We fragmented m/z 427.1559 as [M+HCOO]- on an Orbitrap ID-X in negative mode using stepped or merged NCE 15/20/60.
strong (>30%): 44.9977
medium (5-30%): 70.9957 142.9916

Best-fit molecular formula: C19H22N6OS. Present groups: amide; pyrrolidine; thiophene. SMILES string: Cc1ccsc1CCC(=O)N1CC2CN(c3ccc4nncn4n3)CC2C1.
